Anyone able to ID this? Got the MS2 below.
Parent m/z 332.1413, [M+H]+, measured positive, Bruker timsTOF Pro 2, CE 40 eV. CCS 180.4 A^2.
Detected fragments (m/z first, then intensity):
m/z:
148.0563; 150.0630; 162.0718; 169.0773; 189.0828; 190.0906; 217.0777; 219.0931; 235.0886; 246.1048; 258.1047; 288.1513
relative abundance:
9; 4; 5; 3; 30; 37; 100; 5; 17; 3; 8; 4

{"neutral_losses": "CO2 (carbon dioxide) to 288.1513, C3H6O2 (C3H6O2 (methyl acetate or propionic acid)) to 258.1047", "formula": "C17H18FN3O3", "name": "2-{N-cyclopropyl-1-[4-(3,5-dimethyl-1H-pyrazol-1-yl)-3-fluorophenyl]formamido}acetic acid", "smiles": "Cc1cc(C)n(-c2ccc(C(=O)N(CC(=O)O)C3CC3)cc2F)n1"}
